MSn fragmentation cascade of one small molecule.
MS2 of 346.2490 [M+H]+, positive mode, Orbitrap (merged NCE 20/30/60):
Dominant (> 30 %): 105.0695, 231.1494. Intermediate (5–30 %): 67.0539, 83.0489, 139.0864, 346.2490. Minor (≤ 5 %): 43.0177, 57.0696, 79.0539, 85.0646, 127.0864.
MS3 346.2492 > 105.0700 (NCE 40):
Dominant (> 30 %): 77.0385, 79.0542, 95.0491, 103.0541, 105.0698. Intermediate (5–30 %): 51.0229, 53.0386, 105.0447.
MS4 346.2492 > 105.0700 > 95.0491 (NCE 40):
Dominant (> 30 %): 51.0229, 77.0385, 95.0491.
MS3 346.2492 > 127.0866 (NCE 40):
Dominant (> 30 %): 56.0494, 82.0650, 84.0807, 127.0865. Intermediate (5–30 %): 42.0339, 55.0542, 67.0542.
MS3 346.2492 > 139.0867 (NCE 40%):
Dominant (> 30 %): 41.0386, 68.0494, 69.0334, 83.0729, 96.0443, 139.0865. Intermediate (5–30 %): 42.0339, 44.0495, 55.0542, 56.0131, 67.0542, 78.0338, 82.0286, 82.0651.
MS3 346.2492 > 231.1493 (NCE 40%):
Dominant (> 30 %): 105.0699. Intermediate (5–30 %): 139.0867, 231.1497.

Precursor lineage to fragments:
C20H32N3O2+ -(C12H23N3O2)-> C8H9+
C20H32N3O2+ -(C14H21NO)-> C6H11N2O+
C20H32N3O2+ -(C13H21NO)-> C7H11N2O+
C20H32N3O2+ -(C6H13NO)-> C14H19N2O+
Question: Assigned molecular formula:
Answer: C20H31N3O2
Question: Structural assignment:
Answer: CN(C(=O)NCC1CCN(CCc2ccccc2)C1)C1CCOCC1
